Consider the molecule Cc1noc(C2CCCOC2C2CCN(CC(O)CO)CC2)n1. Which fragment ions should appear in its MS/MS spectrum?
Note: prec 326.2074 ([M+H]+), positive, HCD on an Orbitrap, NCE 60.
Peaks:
No.	Product m/z	rel_int
1	108.0809	0.648
2	96.0808	0.678
3	93.0700	0.442
4	83.0240	0.741
5	79.0543	0.571
6	70.0652	0.900
7	58.0652	0.449
8	44.0496	1.000
